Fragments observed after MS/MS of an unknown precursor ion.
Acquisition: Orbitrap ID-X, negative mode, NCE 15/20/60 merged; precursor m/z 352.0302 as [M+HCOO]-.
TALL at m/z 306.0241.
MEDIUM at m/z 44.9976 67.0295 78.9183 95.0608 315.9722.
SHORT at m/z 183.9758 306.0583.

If [M+HCOO]- is correct, the neutral compound is 352.0302 - 44.9982 = 307.0320 Da.
Allowing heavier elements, C13H14BrN3O fits at -0.1 ppm (RDBE 8).
Given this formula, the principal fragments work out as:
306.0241 C13H13BrN3O-, loss of formic acid from the adduct (CH2O2)
95.0608 C5H7N2-, loss of C9H8BrNO3
78.9183 Br-, loss of C14H15N3O3; bromide
67.0295 C3H3N2-, loss of C11H12BrNO3
Compound: CCn1cc(C(=O)Nc2ccc(Br)c(C)c2)cn1; Formula: C13H14BrN3O
